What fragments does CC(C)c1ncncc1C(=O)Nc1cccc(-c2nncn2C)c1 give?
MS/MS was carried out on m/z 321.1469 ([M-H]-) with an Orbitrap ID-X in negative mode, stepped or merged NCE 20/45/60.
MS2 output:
large (over 30%):
321.147
medium (5 to 30%):
55.030, 93.046, 199.062
small (up to 5%):
41.998, 121.077, 187.074
